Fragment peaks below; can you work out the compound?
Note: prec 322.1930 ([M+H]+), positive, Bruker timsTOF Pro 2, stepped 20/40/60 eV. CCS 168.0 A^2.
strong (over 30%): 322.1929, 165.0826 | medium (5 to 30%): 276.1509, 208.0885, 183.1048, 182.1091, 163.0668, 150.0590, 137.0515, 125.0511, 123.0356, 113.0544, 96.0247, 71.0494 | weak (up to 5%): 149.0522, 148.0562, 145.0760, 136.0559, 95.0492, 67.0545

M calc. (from [M+H]+): 322.1930 - 1.0073 = 321.1857 Da
Note: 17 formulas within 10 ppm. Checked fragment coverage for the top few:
C18H28NO2P -0.1 ppm, 67%
C17H24FN3O2 +1.5 ppm, 96%
C10H21F2N9O +6.3 ppm, 44%
C12H27N5O3S +7.0 ppm, 79%
C13H20FN9 +9.8 ppm, 78%
On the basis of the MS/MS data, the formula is C17H24FN3O2 (+1.5 ppm; 7 rings and double bonds).
Sub-formulas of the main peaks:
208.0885 C10H11FN3O+, loss of C7H14O
182.1091 C9H13FN3+, loss of C8H12O2
165.0826 C9H10FN2+, loss of C8H15NO2
125.0511 C6H6FN2+, loss of C11H19NO2
96.0247 C5H3FN+, loss of C12H22N2O2
Possible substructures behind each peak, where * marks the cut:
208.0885 *C(=O)NC1CCN(c2ncccc2F)C1
182.1091 *NC1CCN(c2ncccc2F)C1
165.0826 *C1CCN(c2ncccc2F)C1
96.0247 *c1ncccc1F
We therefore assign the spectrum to CCOC1CC(CC(=O)NC2CCN(c3ncccc3F)C2)C1, a compound of formula C17H24FN3O2.
